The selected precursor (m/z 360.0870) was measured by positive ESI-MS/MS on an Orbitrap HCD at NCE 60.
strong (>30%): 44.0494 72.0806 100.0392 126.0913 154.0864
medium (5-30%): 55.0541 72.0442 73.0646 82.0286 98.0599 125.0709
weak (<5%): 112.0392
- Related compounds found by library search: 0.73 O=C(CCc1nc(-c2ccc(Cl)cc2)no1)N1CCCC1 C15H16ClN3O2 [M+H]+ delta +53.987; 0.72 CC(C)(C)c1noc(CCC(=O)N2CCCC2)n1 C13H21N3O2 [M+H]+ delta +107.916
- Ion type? [M+H]+
- Best-fit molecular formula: C15H19Cl2N3O3
- Main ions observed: 154.0864 C8H12NO2+; 126.0913 C7H12NO+; 100.0392 C4H6NO2+; 72.0806 C4H10N+; 44.0494 C2H6N+
- What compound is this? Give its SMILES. CN1CC(C(=O)NC(C)(C)COc2ncc(Cl)cc2Cl)CC1=O
